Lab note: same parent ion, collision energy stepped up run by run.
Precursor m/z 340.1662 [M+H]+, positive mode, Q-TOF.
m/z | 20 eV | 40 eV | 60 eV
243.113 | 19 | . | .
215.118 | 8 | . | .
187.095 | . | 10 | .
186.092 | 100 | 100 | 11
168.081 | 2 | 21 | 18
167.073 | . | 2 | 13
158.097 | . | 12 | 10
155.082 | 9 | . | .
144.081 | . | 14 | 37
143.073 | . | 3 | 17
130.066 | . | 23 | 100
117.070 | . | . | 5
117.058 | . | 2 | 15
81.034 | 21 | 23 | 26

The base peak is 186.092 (C12H12NO+) when the collision energy is low and 130.066 (C9H8N+) when it is high.
1. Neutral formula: C19H21N3O3
2. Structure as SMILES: O=C(CCCc1c[nH]c2ccccc12)NCC(=O)NCc1ccco1
